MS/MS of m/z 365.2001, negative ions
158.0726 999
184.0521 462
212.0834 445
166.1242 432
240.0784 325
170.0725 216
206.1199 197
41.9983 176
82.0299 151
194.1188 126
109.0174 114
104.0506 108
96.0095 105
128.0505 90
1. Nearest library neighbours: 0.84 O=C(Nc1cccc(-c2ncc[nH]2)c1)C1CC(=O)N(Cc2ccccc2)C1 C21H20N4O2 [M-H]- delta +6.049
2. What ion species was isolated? [M-H]-
3. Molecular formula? C21H26N4O2
4. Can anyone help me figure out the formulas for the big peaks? 212.0834 C12H10N3O-, 184.0521 C10H6N3O-, 158.0726 C9H8N3-
5. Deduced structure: CC1CCC(N2CC(C(=O)Nc3cn[nH]c3-c3ccccc3)CC2=O)CC1
6. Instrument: Orbitrap ID-X
7. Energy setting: 60% (normalized)
